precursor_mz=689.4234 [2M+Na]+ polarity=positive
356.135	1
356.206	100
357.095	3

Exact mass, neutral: 333.2165. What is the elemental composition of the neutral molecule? C17H27N5O2. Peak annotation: 356.206 C17H27N5NaO2+. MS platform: Bruker timsTOF Pro 2. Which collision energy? 20 eV. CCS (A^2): 249.4.
